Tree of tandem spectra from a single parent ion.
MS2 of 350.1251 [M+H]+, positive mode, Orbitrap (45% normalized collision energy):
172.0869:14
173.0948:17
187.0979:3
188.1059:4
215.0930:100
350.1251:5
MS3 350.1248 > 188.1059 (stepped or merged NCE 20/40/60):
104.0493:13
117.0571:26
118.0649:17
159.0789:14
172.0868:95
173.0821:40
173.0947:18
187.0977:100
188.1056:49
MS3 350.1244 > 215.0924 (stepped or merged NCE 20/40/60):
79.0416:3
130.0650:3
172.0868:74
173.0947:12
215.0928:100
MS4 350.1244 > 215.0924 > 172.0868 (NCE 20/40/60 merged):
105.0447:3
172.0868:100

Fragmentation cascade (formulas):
C18H16N5O3+ -(C7H5NO2)-> C11H11N4O+ -(CHNO)-> C10H10N3+
{"formula": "C18H15N5O3", "smiles": "Cn1nc(-c2ccncc2)cc1CNC(=O)c1cc(-c2ccco2)on1"}
